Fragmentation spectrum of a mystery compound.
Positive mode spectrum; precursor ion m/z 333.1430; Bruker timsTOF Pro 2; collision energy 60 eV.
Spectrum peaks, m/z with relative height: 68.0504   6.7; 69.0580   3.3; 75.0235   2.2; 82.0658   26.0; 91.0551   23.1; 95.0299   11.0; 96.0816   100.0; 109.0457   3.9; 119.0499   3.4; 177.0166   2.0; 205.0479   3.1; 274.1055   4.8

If [M+H]+ is correct, the neutral compound is 333.1430 - 1.0073 = 332.1357 Da.
Only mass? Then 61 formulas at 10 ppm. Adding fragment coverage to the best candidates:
C10H17FN8O4 +0.1 ppm, 100%
C12H20F4N2O4 -0.6 ppm, 100%
C15H19F3N2O3 +2.8 ppm, 100%
C11H18F2N8S +4.2 ppm, 100%
The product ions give C15H19F3N2O3 and C10H17FN8O4 the same support; formula: C15H19F3N2O3 (+2.8 ppm, RDBE 6).
Observed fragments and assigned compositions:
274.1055 C13H15F3NO2+, loss of C2H5NO
96.0816 C6H10N+, loss of C9H10F3NO3
82.0658 C5H8N+, loss of C10H12F3NO3
69.0580 C4H7N+, loss of C11H13F3NO3
68.0504 C4H6N+, loss of C11H14F3NO3
Fragment-to-structure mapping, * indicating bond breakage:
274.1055 *C1CCCN1CCOc1ccc(OC(F)(F)F)cc1
96.0816 *CCN1CCCC1*
82.0658 *CN1CCCC1*
69.0580 *C1CCCN1*
Best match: N-methyl-1-{2-[4-(trifluoromethoxy)phenoxy]ethyl}pyrrolidine-2-carboxamide (C15H19F3N2O3), SMILES CNC(=O)C1CCCN1CCOc1ccc(OC(F)(F)F)cc1
